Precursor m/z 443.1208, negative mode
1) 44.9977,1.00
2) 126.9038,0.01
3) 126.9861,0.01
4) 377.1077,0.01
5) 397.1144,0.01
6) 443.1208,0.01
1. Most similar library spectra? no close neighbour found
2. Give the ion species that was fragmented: [M+HCOO]-
3. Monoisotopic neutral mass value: 398.1224
4. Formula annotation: C17H20F2N4O3S
5. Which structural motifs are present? amide; sulfonamide; benzene ring; imidazole; aryl fluoride
6. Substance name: N-{[5-(2,4-DIFLUOROBENZENESULFONYL)-3-METHYL-3H,4H,5H,6H,7H-IMIDAZO[4,5-C]PYRIDIN-2-YL]METHYL}PROPANAMIDE
7. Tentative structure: CCC(=O)NCc1nc2c(n1C)CN(S(=O)(=O)c1ccc(F)cc1F)CC2
8. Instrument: Orbitrap ID-X
9. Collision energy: NCE 15
